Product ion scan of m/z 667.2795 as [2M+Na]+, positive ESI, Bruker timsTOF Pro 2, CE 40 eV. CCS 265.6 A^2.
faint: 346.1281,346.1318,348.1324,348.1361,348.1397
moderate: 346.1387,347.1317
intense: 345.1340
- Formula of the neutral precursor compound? C17H23ClN2O2
- Top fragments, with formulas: 345.1340 C17H23ClN2NaO2+
- Double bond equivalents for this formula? 7
